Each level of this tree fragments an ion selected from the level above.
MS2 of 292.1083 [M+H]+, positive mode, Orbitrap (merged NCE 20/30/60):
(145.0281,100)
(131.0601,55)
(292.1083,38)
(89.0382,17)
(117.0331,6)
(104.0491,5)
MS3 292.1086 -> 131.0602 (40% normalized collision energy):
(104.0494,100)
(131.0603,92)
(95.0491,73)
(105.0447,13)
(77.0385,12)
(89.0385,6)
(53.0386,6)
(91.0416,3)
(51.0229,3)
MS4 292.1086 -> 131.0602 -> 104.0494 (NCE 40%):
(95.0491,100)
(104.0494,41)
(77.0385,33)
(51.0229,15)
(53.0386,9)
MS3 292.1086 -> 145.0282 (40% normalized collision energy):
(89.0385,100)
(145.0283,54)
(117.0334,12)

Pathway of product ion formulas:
C17H14N3O2+ -(C9H7NO2)-> C8H7N2+ -(CHN)-> C7H6N+
C17H14N3O2+ -(C8H9N3)-> C9H5O2+
- From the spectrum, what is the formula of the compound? C17H13N3O2
- 2D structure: O=C(NCc1nc2ccccc2[nH]1)c1coc2ccccc12
